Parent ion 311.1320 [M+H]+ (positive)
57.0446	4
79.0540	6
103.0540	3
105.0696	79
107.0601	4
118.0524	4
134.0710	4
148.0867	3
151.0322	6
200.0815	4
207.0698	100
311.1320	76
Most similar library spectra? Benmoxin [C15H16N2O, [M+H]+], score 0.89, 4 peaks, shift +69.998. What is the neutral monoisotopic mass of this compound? 310.1252. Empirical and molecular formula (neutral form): C17H18N4S. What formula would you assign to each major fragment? 207.0698 C9H11N4S+, 105.0696 C8H9+, 103.0540 C8H7+, 79.0540 C6H7+. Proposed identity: 4-{4-methyl-5-[(4-methylbenzyl)sulfanyl]-4H-1,2,4-triazol-3-yl}aniline. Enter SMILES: c1cc(C)ccc1CSc1nnc(-c2ccc(N)cc2)n1C. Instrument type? Orbitrap ID-X. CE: stepped or merged NCE 20/30/60.
